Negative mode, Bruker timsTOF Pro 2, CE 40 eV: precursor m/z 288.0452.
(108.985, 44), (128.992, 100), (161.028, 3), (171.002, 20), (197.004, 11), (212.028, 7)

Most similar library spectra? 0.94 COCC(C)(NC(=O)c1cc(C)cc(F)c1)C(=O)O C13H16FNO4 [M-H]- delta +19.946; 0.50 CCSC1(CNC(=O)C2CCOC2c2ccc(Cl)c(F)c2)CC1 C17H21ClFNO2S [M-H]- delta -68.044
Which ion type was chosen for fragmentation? [M-H]-
Exact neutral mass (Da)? 289.0517
What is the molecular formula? C12H13ClFNO4
Resolved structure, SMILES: O(C)CC(C)(NC(=O)c1ccc(Cl)c(F)c1)C(=O)O
